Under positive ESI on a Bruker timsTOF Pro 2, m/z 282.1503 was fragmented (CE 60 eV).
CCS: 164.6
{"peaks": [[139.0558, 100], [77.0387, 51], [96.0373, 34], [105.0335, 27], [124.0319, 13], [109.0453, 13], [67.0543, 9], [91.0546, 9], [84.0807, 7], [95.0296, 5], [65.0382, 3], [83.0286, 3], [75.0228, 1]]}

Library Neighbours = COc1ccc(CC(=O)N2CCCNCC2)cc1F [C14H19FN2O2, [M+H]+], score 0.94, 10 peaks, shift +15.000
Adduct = [M+H]+
Neutral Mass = 281.1427
Formula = C15H20FNO3
Smiles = C(=O)(Cc1ccc(OC)c(F)c1)NC1CCC1COC
